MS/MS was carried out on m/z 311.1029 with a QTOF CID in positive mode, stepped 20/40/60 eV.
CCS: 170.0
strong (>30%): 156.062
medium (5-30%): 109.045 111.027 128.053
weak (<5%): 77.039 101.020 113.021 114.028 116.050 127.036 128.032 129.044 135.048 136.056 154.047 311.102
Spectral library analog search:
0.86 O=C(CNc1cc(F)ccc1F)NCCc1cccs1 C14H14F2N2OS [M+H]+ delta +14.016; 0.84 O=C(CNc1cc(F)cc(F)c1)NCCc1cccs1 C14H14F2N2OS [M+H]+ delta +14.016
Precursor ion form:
[M+H]+
Formulas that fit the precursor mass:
C17H20ClFS (-0.7 ppm), C15H16F2N2OS (+1.6 ppm), C8H13F3N8S (+6.5 ppm), C15H11FN6O (-7.1 ppm), C7H13ClF2N10 (-8.1 ppm); 57 CHNOPSFCl formulas within 10 ppm
State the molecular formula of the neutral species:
C15H16F2N2OS
Fragment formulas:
156.062 C8H8F2N+; 154.047 C8H6F2N+; 136.056 C8H7FN+; 128.053 C6H10NS+; 128.032 C6H4F2N+; 114.028 C6H4F2+; 111.027 C6H7S+; 109.045 C7H6F+
Q: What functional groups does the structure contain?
amide; aniline nitrogen; benzene ring; thiophene; aryl fluoride
Proposed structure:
CC(Nc1ccc(F)c(F)c1)C(=O)NCCc1cccs1
Exam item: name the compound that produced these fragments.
2-[(3,4-difluorophenyl)amino]-N-[2-(thiophen-2-yl)ethyl]propanamide
